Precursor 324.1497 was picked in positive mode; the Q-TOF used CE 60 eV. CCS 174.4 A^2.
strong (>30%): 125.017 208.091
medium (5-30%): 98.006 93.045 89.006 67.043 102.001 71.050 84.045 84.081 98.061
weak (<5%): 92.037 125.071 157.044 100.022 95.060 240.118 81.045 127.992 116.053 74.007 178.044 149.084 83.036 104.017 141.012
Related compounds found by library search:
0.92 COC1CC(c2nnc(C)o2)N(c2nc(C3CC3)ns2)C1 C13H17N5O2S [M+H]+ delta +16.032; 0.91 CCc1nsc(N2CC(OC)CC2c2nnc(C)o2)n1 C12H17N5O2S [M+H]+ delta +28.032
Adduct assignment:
[M+H]+
Proposed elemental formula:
C14H21N5O2S
Calculate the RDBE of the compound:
7
Please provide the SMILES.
COC1CC(c2nnc(C)o2)N(c2nc(C(C)(C)C)ns2)C1
Structure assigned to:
2-[(2R,4S)-1-(3-tert-butyl-1,2,4-thiadiazol-5-yl)-4-methoxypyrrolidin-2-yl]-5-methyl-1,3,4-oxadiazole
